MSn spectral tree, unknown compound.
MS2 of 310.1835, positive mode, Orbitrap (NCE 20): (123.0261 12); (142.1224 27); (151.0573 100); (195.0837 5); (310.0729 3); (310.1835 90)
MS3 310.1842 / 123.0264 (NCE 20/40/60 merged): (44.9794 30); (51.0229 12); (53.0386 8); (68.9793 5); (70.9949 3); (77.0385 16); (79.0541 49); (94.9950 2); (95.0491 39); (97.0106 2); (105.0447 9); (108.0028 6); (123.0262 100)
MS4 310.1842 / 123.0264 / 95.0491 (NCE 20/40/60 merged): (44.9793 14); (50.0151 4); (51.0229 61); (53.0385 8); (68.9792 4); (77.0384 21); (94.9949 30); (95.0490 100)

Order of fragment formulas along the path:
C17H28NO2S+, minus C10H21NO2 gives C7H7S+
- How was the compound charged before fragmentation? [M+H]+
- Molecular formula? C17H27NO2S
- Annotated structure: Cc1ccc(SCCOCCN2CC(C)OC(C)C2)cc1
- So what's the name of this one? 2-(2,6-dimethyl-4-morpholinyl)ethyl 2-[(4-methylphenyl)sulfanyl]ethyl ether
